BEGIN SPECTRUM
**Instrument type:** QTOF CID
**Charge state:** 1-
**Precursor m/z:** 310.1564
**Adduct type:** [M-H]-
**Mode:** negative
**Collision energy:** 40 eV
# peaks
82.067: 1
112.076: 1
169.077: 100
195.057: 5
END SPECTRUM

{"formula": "C18H21N3O2", "precursor_ion": "C18H20N3O2-", "fragments": "195.057 C12H7N2O-, 169.077 C11H9N2-", "smiles": "O=C(Nc1ccnc(-c2ccccc2)c1)N1CCCC1CCO"}
